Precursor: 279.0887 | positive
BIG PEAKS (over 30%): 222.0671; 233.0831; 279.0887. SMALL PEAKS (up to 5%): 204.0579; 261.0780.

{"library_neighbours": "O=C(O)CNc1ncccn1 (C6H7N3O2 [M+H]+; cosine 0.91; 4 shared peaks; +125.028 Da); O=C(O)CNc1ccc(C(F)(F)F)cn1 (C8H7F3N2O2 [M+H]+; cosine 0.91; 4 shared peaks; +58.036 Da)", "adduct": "[M+H]+", "candidate_formulas": "C12H11FN4O3 (-0.3 ppm), C14H15ClN2O2 (-2.8 ppm), C7H14F4N4OS (-3.7 ppm), C15H10N4O2 (+3.8 ppm), C9H12F2N4O4 (-4.5 ppm); 19 CHNOPSFCl formulas within 5 ppm", "formula": "C12H11FN4O3", "precursor_ion": "C12H12FN4O3+", "fragments": "261.0780 C12H10FN4O2+; 233.0831 C11H10FN4O+", "neutral_losses": "H2O (water) to 261.0780, CH2O2 (formic acid (or H2O + CO)) to 233.0831", "rdbe": "9", "smiles": "Cc1nc(C(=O)NCC(=O)O)nn1-c1ccc(F)cc1", "instrument": "Orbitrap ID-X", "collision_energy": "NCE 20%"}
